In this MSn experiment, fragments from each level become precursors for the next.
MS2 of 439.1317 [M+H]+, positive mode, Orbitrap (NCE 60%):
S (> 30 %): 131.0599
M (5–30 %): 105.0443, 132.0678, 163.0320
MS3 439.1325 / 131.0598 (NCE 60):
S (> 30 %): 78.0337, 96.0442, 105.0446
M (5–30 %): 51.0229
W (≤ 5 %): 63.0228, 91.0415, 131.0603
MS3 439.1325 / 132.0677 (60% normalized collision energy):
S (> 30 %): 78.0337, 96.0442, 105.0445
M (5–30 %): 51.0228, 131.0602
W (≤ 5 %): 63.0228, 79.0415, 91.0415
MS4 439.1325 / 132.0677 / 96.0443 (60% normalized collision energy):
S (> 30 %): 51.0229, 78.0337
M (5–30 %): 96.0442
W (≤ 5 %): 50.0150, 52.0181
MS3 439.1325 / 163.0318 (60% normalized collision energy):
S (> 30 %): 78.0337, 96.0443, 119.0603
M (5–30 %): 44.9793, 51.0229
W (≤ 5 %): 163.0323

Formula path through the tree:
C24H19N6OS+, minus C16H12N4OS gives C8H7N2+
C24H19N6OS+, minus C16H11N4OS gives C8H8N2+
C24H19N6OS+, minus C16H12N4O gives C8H7N2S+
Chemical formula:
C24H18N6OS
Identify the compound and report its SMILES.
COc1ccc(-c2nc3ccccc3c3nnc(SCc4cn5ccccc5n4)n23)cc1
Library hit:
3-[({IMIDAZO[1,2-A]PYRIDIN-2-YL}METHYL)SULFANYL]-5-(4-METHOXYPHENYL)-[1,2,4]TRIAZOLO[4,3-C]QUINAZOLINE
